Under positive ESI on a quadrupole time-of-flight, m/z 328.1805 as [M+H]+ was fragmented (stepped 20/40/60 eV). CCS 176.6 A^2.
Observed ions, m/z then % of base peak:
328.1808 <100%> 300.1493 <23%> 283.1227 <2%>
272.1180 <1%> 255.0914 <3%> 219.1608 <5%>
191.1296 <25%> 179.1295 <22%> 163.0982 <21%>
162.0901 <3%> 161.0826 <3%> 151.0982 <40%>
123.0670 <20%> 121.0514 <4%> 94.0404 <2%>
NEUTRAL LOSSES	C2H4 (ethylene) to 300.1493
FORMULA	C14H25N5O2S
SMILES	S(=O)(=O)(NCC)C1CCN(c2nnc(C3CCC3)n2CC)C1
